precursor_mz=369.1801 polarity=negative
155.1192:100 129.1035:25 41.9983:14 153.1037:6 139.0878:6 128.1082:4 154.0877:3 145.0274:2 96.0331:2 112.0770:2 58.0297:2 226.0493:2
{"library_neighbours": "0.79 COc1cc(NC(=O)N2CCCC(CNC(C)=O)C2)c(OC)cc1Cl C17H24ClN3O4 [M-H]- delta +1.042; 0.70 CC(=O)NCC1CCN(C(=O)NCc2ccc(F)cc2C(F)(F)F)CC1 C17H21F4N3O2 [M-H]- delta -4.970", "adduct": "[M-H]-", "formula": "C19H25F3N2O2", "precursor_ion": "C19H24F3N2O2-", "fragments": "155.1192 C8H15N2O-, 153.1037 C8H13N2O-, 139.0878 C7H11N2O-, 129.1035 C6H13N2O-, 128.1082 C7H14NO-, 41.9983 CNO-", "smiles": "N(C(=O)C(NC(C)=O)C(C)CC)C1CC(c2ccc(C(F)(F)F)cc2)C1", "instrument": "Orbitrap ID-X", "collision_energy": "NCE 60%"}
